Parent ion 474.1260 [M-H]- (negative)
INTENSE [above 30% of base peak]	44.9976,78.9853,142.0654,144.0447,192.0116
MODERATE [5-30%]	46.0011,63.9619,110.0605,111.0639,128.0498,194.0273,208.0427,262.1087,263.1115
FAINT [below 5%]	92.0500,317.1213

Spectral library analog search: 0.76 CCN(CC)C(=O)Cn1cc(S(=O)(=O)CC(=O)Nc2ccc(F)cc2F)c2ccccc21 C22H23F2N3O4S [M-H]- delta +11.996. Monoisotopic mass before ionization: 475.1333. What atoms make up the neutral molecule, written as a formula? C23H26ClN3O4S. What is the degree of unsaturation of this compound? 12. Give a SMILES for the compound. CCN(CC)C(=O)Cn1cc(S(=O)(=O)CC(=O)NCc2ccccc2Cl)c2ccccc21. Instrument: Orbitrap ID-X. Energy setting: 60% (normalized).
